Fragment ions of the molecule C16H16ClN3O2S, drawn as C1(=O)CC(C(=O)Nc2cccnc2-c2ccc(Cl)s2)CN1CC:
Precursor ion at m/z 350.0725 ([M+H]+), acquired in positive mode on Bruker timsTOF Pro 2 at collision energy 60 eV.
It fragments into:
strong (>30%): 211.0110 [C9H8ClN2S+]
medium (5-30%): 213.0493 208.9941 [C9H6ClN2S+] 176.0409 [C9H8N2S+] 175.0335 143.0614 132.0692 131.0614
